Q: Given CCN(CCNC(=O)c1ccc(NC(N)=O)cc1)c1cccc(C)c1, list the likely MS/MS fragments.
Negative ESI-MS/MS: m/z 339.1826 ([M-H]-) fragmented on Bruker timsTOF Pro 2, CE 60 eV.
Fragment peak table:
92.0512(100) <C6H6N->, 106.0672(5) <C7H8N->, 117.0483(3) <C7H5N2->, 119.0403(4) <C7H5NO->, 132.0828(9) <C9H10N->, 134.0983(7) <C9H12N->, 147.0574(11) <C8H7N2O->
